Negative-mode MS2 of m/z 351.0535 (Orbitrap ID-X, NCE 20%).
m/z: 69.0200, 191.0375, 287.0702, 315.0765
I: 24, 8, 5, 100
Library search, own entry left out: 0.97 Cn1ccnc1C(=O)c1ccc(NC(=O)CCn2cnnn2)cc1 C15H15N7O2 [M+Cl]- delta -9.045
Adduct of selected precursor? [M+Cl]-
What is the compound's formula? C14H13ClN6O
Main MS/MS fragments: 315.0765 C14H12ClN6O-; 191.0375 C10H8ClN2-; 69.0200 CHN4-
Propose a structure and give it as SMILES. O=C(CCn1cnnn1)Nc1cc(-n2cccc2)ccc1Cl
